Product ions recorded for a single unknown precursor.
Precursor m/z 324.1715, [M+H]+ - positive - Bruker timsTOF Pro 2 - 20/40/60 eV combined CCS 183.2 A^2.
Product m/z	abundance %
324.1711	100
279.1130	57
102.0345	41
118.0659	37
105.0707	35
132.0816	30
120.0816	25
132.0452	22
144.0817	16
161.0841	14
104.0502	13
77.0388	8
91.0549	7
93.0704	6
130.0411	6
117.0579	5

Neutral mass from [M+H]+: 324.1715 - 1.0073 = 323.1642 Da.
Mass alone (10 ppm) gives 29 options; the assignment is C19H21N3O2, error +2.6 ppm, RDBE 11.
Going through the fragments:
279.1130 C17H15N2O2+, loss of dimethylamine or ethylamine (C2H7N)
132.0816 C9H10N+, loss of C10H12N2O2
132.0452 C8H6NO+, loss of C11H16N2O
120.0816 C8H10N+, loss of C11H12N2O2
118.0659 C8H8N+, loss of C11H14N2O2
105.0707 C8H9+, loss of C11H13N3O2
102.0345 C7H4N+, loss of C12H18N2O2
In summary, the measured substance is CN(C)Cc1ccccc1CNC(=O)COc1ccc(C#N)cc1, of composition C19H21N3O2.
